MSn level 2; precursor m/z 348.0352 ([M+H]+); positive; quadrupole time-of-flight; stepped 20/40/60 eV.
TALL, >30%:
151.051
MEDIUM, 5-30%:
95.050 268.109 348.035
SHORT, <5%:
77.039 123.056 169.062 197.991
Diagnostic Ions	77.039 = phenyl
Formula	C15H14BrN3O2
Rdbe	10
Groups	amide; benzene ring; aryl bromide
Smiles	Cc1n[nH]c(=O)c(C(=O)N2CCc3ccc(Br)cc32)c1C
